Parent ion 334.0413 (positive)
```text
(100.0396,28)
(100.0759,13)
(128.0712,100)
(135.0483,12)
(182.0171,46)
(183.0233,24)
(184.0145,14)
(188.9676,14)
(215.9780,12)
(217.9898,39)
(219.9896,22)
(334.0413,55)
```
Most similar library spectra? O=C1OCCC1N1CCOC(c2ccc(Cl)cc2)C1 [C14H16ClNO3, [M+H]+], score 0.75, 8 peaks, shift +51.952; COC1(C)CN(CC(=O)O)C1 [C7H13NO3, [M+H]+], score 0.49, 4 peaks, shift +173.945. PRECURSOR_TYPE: [M+H]+. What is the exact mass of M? 333.0335. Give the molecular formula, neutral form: C14H14Cl2FNO3. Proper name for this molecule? 3-[2-(2,4-dichloro-5-fluorophenyl)morpholin-4-yl]oxolan-2-one. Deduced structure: O=C1OCCC1N1CCOC(c2cc(F)c(Cl)cc2Cl)C1. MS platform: Bruker timsTOF Pro 2. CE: 20/40/60 eV combined. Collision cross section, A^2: 173.6.
